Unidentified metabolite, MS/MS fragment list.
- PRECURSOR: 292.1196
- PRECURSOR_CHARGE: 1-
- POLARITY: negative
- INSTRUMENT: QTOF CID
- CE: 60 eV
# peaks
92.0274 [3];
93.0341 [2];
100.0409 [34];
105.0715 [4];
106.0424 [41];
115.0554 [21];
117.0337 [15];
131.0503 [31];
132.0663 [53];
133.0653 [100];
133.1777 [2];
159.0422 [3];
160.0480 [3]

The [M-H]- assignment implies a neutral mass of 292.1196 + 1.0073 = 293.1269 Da.
Tolerance 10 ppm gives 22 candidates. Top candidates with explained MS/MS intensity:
C15H19NO5 +1.9 ppm, 97%
C9H20N5O4P +5.4 ppm, 83%
C13H16FN5O2 -6.6 ppm, 99%
C8H16FN7O4 +7.2 ppm, 98%
Result: C15H19NO5 (+1.9 ppm, RDBE 7). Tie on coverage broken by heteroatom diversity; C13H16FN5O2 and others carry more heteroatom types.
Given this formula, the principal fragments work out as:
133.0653 C9H9O-, loss of C6H9NO4
132.0663 C5H10NO3-, loss of C10H8O2
131.0503 C9H7O-, loss of C6H11NO4
117.0337 C8H5O-, loss of C7H13NO4
115.0554 C9H7-, loss of C6H11NO5
106.0424 C7H6O-, loss of C8H12NO4
100.0409 C4H6NO2-, loss of C11H12O3
Here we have 2-[(3,4-dihydro-2H-1-benzopyran-4-yl)formamido]-4-methoxybutanoic acid, C15H19NO5, whose SMILES is COCCC(NC(=O)C1CCOc2ccccc21)C(=O)O.
